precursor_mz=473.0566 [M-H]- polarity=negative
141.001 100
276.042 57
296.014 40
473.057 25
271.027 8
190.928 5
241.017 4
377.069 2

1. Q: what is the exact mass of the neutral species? 474.0652
2. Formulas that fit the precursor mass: C25H15ClF4O3 (-1.5 ppm), C15H24ClN2O9PS (+2.1 ppm), C26H10F4N2O3 (+2.4 ppm), C22H19ClN2O6S (-2.9 ppm); 247 CHNOPSFCl formulas within 5 ppm
3. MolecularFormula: C22H19ClN2O6S
4. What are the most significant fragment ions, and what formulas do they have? 296.014 C13H11ClNO3S-; 271.027 C14H8ClN2O2-; 141.001 C6H5O2S-
5. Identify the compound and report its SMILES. O=S(=O)(c1ccccc1)N(CC(=O)Nc1ccc2c(c1)OCO2)c1cc(Cl)ccc1OC
6. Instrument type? Orbitrap ID-X
7. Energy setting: 20% (normalized)
